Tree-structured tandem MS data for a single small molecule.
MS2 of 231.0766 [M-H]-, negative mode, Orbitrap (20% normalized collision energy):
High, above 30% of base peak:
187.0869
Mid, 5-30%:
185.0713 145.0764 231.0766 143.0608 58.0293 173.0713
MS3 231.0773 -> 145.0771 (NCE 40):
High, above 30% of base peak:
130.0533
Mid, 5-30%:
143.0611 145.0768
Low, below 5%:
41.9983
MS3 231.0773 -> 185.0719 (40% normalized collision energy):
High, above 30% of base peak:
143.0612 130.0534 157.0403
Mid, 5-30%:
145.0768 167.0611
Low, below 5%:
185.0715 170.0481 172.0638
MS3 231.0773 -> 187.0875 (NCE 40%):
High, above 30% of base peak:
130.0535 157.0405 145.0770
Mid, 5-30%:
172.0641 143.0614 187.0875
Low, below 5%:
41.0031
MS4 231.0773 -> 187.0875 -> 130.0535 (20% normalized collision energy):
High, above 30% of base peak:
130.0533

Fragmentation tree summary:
C12H11N2O3- -(C3H2O3)-> C9H9N2-
C12H11N2O3- -(CH2O2)-> C11H9N2O-
C12H11N2O3- -(CO2)-> C11H11N2O- -(C3H5O)-> C8H6N2-
What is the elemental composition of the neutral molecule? C12H12N2O3
Deduced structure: CC(=O)Nc1cccc2c1ccn2CC(=O)O
Compound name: 2-(4-acetamido-1H-indol-1-yl)acetic acid
